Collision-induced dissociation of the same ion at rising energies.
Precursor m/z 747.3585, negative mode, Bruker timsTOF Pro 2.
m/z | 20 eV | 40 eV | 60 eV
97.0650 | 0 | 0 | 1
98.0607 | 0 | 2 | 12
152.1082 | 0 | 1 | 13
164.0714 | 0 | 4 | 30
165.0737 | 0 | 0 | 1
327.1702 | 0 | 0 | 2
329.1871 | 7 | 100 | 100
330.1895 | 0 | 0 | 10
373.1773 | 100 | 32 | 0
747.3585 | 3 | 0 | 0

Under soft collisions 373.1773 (C20H25N2O5-) leads; under hard collisions 329.1871 (C19H25N2O3-) leads.
Precursor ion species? [2M-H]-
Which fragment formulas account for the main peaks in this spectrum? 373.1773 C20H25N2O5-, 329.1871 C19H25N2O3-, 164.0714 C9H10NO2-, 152.1082 C9H14NO-, 98.0607 C5H8NO-
Formula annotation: C20H26N2O5
Propose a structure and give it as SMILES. CCOc1ccc(C(=O)N2CCC(NC(=O)C3(C(=O)O)CCC3)CC2)cc1
